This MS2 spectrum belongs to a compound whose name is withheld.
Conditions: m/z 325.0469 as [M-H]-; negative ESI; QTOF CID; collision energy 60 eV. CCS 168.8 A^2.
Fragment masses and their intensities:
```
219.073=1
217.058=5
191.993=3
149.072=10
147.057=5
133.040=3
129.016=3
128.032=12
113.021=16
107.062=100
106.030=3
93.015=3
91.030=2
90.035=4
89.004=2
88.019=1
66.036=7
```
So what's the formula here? C14H12F2N2O3S. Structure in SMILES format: CC(=O)Nc1cccc(NS(=O)(=O)c2ccc(F)c(F)c2)c1.
